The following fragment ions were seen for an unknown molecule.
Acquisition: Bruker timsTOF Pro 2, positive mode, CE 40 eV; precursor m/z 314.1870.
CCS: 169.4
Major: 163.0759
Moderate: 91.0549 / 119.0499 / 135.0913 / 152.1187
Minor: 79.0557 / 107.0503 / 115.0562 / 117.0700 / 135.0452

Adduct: [M+H]+
Formula: C18H23N3O2
Smiles: CC(NCC1CCn2ccnc2C1)c1ccc2c(c1)OCCO2
